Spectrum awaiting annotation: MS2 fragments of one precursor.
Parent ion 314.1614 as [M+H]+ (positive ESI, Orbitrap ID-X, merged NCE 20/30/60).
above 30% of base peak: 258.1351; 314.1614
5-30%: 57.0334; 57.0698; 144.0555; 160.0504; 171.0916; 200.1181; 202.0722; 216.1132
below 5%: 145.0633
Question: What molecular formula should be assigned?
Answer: C16H19N5O2
Question: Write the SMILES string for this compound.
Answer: CCC(=O)Nc1nonc1-c1nc2ccccc2n1CC(C)C
